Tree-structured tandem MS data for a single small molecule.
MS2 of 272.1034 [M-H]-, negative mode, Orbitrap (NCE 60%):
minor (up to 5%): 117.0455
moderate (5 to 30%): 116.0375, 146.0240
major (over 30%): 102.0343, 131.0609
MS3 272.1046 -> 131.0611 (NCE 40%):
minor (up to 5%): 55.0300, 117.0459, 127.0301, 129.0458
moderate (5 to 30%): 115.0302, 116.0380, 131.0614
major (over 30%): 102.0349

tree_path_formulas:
C14H14N3O3- -(C6H7NO3)-> C8H7N2-
Q: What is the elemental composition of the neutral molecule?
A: C14H15N3O3
Q: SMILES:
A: Cn1nc(C(=O)N2CCC(C(=O)O)C2)c2ccccc21
